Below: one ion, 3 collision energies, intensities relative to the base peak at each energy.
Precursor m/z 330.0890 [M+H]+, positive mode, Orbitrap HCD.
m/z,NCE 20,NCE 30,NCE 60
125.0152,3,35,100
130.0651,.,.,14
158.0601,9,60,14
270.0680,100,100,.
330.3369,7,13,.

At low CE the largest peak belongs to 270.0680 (C16H13ClNO+); by high CE, 125.0152 (C7H6Cl+) is largest.
formula: C18H16ClNO3
smiles: CC(=O)CC1(O)C(=O)N(Cc2ccccc2Cl)c2ccccc21
